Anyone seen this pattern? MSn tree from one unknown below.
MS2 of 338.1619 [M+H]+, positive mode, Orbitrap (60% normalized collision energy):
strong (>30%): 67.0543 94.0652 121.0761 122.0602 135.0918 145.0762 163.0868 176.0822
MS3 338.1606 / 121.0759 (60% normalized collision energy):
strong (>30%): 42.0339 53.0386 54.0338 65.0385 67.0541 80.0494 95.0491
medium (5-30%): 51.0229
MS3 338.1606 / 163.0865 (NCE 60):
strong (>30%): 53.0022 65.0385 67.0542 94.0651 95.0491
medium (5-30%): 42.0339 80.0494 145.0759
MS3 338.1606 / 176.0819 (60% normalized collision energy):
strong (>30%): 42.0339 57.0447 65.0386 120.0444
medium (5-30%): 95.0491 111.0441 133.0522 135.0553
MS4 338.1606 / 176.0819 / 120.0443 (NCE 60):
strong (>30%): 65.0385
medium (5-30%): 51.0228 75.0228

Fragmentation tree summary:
C18H20N5O2+, minus C11H11N3O2 gives C7H9N2+
C18H20N5O2+, minus C9H9N3O gives C9H11N2O+
C18H20N5O2+, minus C9H10N2O gives C9H10N3O+, minus C2H4N2 gives C7H6NO+
Q: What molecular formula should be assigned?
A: C18H19N5O2
Q: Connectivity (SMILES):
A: Cc1ncc(C(=O)Oc2ccc(-c3ncn(C)n3)cc2)c(C(C)C)n1
